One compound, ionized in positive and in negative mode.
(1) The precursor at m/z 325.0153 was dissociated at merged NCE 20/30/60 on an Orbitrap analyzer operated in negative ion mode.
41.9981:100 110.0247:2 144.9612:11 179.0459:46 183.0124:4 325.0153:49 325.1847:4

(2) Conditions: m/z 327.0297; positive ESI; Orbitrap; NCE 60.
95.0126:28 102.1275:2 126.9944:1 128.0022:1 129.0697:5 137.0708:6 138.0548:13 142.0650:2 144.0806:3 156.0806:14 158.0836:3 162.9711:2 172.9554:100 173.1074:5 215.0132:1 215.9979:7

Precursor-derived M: 326.0226 from 325.0153 as [M-H]-; 326.0224 from 327.0297 as [M+H]+.
1. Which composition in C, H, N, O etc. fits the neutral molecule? C14H12Cl2N2O3
2. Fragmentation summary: from the [M-H]- precursor, 179.0459 C8H7N2O3-; 144.9612 C6H3Cl2-; 41.9981 CNO-
3. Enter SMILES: O=C(NCCNC(=O)c1ccc(Cl)cc1Cl)c1ccco1
